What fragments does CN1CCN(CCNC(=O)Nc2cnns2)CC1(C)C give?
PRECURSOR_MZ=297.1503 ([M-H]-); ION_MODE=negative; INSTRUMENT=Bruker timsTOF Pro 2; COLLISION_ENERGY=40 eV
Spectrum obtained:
strong (>30%): 70.9835 99.9972
medium (5-30%): 71.9919
CCS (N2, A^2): 180.5
